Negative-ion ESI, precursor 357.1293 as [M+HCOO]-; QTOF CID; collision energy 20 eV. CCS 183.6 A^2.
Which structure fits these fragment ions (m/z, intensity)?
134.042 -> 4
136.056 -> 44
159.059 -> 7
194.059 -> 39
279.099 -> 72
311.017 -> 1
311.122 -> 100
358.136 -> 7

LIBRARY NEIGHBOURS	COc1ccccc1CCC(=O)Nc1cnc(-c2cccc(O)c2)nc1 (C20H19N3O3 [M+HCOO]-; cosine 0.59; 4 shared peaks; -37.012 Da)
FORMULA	C15H21FN2O2S
FRAGMENTS	311.122 C15H20FN2O2S-, 279.099 C14H16FN2OS-, 136.056 C8H7FN-
SMILES	COC(CNC(=O)NCC1(SC)CC1)c1ccc(F)cc1
NAME	1-[2-(4-fluorophenyl)-2-methoxyethyl]-3-{[1-(methylsulfanyl)cyclopropyl]methyl}urea
